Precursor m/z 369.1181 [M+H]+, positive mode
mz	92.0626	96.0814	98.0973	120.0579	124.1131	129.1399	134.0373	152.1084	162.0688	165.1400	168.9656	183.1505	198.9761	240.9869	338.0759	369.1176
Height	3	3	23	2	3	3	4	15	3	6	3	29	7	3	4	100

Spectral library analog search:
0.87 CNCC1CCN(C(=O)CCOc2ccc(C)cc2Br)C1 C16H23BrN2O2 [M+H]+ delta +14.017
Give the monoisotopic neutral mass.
368.1099
Formula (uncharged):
C17H25BrN2O2
Identify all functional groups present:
amide; secondary amine; benzene ring; piperidine; aryl bromide
Putative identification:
3-(2-bromo-4-methylphenoxy)-1-{3-[(methylamino)methyl]piperidin-1-yl}propan-1-one
SMILES:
CNCC1CCCN(C(=O)CCOc2ccc(C)cc2Br)C1
Instrument:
Bruker timsTOF Pro 2
Energy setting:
20/40/60 eV combined
CCS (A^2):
173.4
